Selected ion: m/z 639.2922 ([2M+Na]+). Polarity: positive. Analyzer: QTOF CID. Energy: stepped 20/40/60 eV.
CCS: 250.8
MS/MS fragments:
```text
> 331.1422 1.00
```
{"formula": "C19H20N2O2"}
